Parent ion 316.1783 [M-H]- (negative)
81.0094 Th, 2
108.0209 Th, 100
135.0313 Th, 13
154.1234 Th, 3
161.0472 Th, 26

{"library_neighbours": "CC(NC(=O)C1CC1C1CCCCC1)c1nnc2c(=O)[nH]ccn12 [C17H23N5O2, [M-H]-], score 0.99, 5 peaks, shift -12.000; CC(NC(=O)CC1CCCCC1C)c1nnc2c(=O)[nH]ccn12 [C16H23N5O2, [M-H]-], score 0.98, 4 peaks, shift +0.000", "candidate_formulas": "C8H25ClFN9O (+0.4 ppm), C16H23N5O2 (+1.3 ppm), C11H26F3N5S (-1.7 ppm), C16H28FNO2S (+9.8 ppm); 15 CHNOPSFCl formulas within 10 ppm", "formula": "C16H23N5O2", "fragments": "161.0472 C7H5N4O-; 135.0313 C5H3N4O-", "smiles": "CC(CC1CCCC1)C(=O)NC(C)c1nnc2c(=O)[nH]ccn12", "instrument": "Bruker timsTOF Pro 2", "collision_energy": "60 eV", "ccs": "182.9"}
